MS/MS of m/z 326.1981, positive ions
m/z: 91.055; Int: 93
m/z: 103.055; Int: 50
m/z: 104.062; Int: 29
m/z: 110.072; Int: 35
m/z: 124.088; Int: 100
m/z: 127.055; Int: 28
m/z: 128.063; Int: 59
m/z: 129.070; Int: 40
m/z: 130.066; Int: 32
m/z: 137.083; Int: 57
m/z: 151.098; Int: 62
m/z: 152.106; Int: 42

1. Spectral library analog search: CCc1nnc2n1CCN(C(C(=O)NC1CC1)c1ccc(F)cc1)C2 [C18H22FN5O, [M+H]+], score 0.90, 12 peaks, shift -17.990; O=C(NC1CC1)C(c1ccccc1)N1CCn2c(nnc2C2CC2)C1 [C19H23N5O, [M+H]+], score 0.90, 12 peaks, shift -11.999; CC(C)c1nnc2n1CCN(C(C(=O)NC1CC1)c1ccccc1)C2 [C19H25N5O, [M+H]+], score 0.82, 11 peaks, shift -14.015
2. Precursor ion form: [M+H]+
3. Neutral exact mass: 325.1903
4. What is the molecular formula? C18H23N5O
5. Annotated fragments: 151.098 C7H11N4+; 137.083 C6H9N4+; 129.070 C10H9+; 128.063 C10H8+; 124.088 C6H10N3+; 110.072 C5H8N3+; 103.055 C8H7+; 91.055 C7H7+
6. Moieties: amide; tertiary amine; benzene ring
7. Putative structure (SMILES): CCc1nnc2n1CCN(C(C(=O)NC1CC1)c1ccccc1)C2
8. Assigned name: N-cyclopropyl-2-{3-ethyl-5H,6H,7H,8H-[1,2,4]triazolo[4,3-a]pyrazin-7-yl}-2-phenylacetamide
9. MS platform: Bruker timsTOF Pro 2
10. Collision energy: 60 eV
11. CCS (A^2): 178.5
